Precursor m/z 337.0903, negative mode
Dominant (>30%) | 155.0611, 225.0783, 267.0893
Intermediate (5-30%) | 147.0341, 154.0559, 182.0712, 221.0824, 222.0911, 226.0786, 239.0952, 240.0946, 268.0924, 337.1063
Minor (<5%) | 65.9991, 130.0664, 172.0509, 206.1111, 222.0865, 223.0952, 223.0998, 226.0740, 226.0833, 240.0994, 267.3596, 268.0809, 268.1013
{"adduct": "[M-H]-", "neutral_mass": "338.0991", "formula": "C15H13F3N4O2", "groups": "alcohol; benzene ring; pyrazole; pyrimidine; trifluoromethyl", "smiles": "Cc1ccccc1-n1ncc2c(=O)n(CC(O)C(F)(F)F)cnc21", "instrument": "Bruker timsTOF Pro 2", "collision_energy": "stepped 20/40/60 eV", "ccs": "184.9"}
